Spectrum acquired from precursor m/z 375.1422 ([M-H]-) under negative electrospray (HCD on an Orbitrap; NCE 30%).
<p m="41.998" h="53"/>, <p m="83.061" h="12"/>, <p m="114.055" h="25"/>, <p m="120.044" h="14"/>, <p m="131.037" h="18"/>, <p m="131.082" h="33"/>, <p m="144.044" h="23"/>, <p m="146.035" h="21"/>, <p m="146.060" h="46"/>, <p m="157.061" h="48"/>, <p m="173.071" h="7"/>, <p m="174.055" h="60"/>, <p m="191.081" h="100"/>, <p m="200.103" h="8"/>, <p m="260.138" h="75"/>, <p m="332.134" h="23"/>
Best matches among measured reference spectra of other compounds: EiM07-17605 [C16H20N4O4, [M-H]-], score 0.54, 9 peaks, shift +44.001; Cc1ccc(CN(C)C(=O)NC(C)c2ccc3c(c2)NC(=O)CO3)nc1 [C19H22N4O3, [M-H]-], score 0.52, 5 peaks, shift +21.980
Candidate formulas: C16H20N6O5 (-0.1 ppm), C19H25ClN4S (+1.7 ppm), C11H29ClN6O2S2 (+3.4 ppm), C15H25ClN4O5 (-5.0 ppm); 50 CHNOPSFCl formulas within 5 ppm
Molecular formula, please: C16H20N6O5
Which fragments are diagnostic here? 41.998 = cyanate
Structure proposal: c1ccc2c(=O)n(C(C)C(=O)NC(CCCNC(N)=O)C(=O)O)nnc2c1
